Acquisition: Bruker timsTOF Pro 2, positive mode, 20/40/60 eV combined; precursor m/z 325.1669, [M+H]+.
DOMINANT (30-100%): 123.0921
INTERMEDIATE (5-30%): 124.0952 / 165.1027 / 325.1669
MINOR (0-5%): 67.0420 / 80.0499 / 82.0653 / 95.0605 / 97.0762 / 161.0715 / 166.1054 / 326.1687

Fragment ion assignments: 161.0715 C9H9N2O+, 123.0921 C7H11N2+. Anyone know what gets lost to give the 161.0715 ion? C9H12N2O. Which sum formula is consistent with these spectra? C18H20N4O2. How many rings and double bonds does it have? 11. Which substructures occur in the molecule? benzene ring; pyrazole. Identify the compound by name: 3-(2,3-dihydro-1-benzofuran-5-yl)-5-[2-(3,5-dimethyl-1H-pyrazol-4-yl)propyl]-1,2,4-oxadiazole. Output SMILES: Cc1n[nH]c(C)c1C(C)Cc1nc(-c2ccc3c(c2)CCO3)no1.
